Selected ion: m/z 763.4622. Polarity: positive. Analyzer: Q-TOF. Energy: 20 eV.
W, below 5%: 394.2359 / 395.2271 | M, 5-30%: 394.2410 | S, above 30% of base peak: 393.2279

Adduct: [2M+Na]+
Formula: C21H30N4O2
